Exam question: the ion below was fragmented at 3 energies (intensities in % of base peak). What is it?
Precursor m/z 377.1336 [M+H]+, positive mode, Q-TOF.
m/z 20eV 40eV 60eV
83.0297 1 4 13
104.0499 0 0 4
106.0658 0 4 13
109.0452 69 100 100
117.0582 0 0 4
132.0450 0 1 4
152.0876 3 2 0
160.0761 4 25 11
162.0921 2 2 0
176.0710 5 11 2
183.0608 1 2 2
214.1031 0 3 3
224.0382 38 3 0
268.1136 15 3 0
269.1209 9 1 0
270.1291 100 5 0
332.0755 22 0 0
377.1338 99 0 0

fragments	332.0755 C17H15FNO3S+; 224.0382 C10H10NO3S+; 160.0761 C10H10NO+; 109.0452 C7H6F+
formula	C19H21FN2O3S
smiles	CCN(Cc1cccc(F)c1)S(=O)(=O)c1ccc(N2CCCC2=O)cc1
name	N-ethyl-N-[(3-fluorophenyl)methyl]-4-(2-oxopyrrolidin-1-yl)benzene-1-sulfonamide
